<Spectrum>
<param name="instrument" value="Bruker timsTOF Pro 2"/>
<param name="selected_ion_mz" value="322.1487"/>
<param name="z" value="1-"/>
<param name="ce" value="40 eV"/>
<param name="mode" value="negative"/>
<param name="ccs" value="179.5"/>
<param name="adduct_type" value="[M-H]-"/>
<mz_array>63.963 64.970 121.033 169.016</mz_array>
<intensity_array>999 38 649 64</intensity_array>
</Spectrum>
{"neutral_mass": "323.1555", "candidate_formulas": "C10H25N7OS2 (-0.7 ppm), C17H25NO3S (+1.4 ppm), C14H27Cl2N3O (+8.8 ppm); 28 CHNOPSFCl formulas within 10 ppm", "formula": "C17H25NO3S", "smiles": "CC(C)CS(=O)(=O)CCC(=O)NCC1(c2ccccc2)CC1"}
